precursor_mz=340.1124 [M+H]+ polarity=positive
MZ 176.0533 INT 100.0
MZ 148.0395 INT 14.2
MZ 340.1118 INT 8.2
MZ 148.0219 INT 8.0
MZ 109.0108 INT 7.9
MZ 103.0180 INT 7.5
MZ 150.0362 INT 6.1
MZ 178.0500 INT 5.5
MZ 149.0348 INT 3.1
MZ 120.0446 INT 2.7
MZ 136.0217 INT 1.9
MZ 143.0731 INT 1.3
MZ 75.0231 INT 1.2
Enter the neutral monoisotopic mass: 339.1041
Candidate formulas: C16H11F2N7 (+2.1 ppm), C18H17N3O2S (+2.9 ppm), C18H14FN3O3 (+9.4 ppm); 75 CHNOPSFCl formulas within 10 ppm
What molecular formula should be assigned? C18H17N3O2S
Detected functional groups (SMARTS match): amide, benzene ring, thiazole
Canonical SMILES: CC(Cc1nc2ccccc2s1)NC(=O)c1ccc(C(N)=O)cc1
Which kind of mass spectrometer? Bruker timsTOF Pro 2
Which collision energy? 20/40/60 eV combined
Collision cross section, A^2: 184.9
